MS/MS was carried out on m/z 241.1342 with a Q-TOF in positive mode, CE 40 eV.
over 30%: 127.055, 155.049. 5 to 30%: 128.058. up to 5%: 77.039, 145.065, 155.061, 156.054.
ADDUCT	[M+H]+
CANDIDATE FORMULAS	C15H16N2O (+2.8 ppm), C7H20N4O3S (+5.5 ppm), C10H16F4N2 (+8.2 ppm), C11H22ClFO2 (-9.6 ppm); 11 CHNOPSFCl formulas within 10 ppm
FORMULA	C15H16N2O
PRECURSOR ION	C15H17N2O+
FRAGMENTS	155.049 C11H7O+; 127.055 C10H7+
SMILES	O=C(c1ccc2ccccc2c1)N1CCNCC1
